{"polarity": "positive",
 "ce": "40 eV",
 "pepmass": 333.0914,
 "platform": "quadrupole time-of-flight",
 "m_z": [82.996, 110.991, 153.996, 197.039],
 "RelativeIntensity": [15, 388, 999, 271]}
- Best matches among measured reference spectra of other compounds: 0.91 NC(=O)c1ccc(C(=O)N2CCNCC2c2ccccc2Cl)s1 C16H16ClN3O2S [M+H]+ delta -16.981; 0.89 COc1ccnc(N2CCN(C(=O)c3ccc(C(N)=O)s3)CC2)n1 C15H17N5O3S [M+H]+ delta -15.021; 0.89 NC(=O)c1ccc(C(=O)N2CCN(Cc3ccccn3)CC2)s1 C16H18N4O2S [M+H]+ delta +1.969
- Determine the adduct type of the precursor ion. [M+H]+
- Neutral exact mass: 332.0831
- Best-fit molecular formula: C16H16N2O4S
- Which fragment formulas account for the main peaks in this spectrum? 153.996 C6H4NO2S+; 110.991 C5H3OS+
- Groups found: amide; alcohol; benzene ring; thiophene
- Inferred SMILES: NC(=O)c1ccc(C(=O)N2CCOc3ccccc3C2CO)s1
